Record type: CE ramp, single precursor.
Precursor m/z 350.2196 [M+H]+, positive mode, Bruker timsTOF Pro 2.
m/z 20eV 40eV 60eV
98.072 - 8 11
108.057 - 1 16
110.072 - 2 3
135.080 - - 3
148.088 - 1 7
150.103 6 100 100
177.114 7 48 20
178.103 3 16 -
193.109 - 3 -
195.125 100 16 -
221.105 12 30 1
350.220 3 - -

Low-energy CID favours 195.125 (C9H15N4O+), whereas high-energy CID favours 150.103 (C8H12N3+).
Fragments	221.105 C10H13N4O2+; 195.125 C9H15N4O+; 177.114 C9H13N4+; 150.103 C8H12N3+; 108.057 C5H6N3+; 98.072 C4H8N3+
Formula	C17H27N5O3
Smiles	COCC1(CNC(=O)NC2CCCN(c3ccn(C)n3)C2=O)CCC1
